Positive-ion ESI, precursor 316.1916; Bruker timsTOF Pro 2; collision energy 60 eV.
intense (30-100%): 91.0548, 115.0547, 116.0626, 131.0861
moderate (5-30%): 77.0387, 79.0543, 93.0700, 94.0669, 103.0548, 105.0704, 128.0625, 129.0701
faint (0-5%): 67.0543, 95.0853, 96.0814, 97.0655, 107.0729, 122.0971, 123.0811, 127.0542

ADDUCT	[M+H]+
NEUTRAL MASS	315.1834
PRECURSOR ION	C19H26NO3+
FRAGMENTS	131.0861 C10H11+, 116.0626 C9H8+, 91.0548 C7H7+
DIAGNOSTIC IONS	91.0548 = benzyl/tropylium, 77.0387 = phenyl
FORMULA	C19H25NO3
RDBE	8
GROUPS	amide; alcohol; benzene ring
SMILES	O=C(Cc1cccc(C2CC2)c1)NC1CC(O)C12CCOCC2
